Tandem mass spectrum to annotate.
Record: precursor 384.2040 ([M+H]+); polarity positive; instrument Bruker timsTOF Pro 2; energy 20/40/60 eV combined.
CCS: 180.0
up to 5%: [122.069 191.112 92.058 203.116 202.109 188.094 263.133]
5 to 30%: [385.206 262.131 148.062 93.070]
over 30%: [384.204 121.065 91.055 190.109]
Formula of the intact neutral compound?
C20H25N5O3
Give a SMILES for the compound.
C1CCN(c2ncnc3c2ncn3CC(O)COCc2ccccc2OC)C1
